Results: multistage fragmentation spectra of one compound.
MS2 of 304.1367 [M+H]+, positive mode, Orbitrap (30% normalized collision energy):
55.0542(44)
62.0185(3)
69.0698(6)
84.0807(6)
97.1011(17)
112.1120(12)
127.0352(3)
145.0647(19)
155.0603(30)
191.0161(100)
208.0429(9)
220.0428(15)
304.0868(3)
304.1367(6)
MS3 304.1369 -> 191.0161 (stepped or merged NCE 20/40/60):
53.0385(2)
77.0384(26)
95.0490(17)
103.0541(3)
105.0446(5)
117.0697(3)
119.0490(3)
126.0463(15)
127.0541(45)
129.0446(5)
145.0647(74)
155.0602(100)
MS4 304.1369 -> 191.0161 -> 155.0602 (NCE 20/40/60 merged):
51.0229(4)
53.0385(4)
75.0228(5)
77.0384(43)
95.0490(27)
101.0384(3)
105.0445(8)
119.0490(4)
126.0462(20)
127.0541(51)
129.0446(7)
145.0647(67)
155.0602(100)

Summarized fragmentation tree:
C17H22NO2S+ -(C7H15N)-> C10H7O2S+
formula	C17H21NO2S
smiles	CCC1CCCCN1S(=O)(=O)c1ccc2ccccc2c1
